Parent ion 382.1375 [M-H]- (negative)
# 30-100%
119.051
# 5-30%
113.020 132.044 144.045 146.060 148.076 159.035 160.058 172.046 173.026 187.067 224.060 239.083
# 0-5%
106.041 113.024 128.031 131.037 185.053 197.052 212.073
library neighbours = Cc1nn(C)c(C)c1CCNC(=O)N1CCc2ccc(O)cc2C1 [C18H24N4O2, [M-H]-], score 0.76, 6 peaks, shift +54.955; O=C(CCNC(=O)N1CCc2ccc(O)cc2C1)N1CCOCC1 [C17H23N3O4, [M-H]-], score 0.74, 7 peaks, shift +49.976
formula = C21H19F2N3O2
fragments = 239.083 C14H11N2O2-, 187.067 C11H8FN2-, 148.076 C9H10NO-, 146.060 C9H8NO-, 144.045 C9H6NO-, 132.044 C8H6NO-, 119.051 C8H7O-, 113.020 C6H3F2-
smiles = Cc1nn(-c2ccc(F)cc2F)c(C)c1C(=O)N1CCc2ccc(O)cc2C1
name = 2-[1-(2,4-difluorophenyl)-3,5-dimethyl-1H-pyrazole-4-carbonyl]-1,2,3,4-tetrahydroisoquinolin-7-ol
instrument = Bruker timsTOF Pro 2
collision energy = 60 eV
ccs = 183.9
